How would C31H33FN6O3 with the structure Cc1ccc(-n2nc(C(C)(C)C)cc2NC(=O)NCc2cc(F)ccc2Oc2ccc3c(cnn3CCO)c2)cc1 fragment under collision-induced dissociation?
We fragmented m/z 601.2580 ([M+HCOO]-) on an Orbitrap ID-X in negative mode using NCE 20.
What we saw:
up to 5%: 555.1514. 5 to 30%: 326.0940. over 30%: 228.1500 [C14H18N3-]	555.2507 [C31H32FN6O3-].
